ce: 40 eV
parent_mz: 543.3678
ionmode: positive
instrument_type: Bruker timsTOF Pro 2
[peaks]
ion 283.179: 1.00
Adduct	[2M+Na]+
Formula	C16H24N2O
